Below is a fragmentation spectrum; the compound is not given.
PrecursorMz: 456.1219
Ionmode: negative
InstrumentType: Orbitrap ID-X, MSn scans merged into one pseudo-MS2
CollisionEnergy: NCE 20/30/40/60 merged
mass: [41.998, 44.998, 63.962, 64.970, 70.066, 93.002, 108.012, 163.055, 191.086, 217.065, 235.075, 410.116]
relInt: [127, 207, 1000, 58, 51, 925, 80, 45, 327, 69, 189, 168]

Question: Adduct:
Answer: [M+HCOO]-
Question: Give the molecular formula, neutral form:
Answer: C16H21F4N3O3S
Question: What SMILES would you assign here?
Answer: FC(F)(F)c1cc(F)ccc1CNC(=O)NC1CCN(S(=O)(=O)CC)CC1
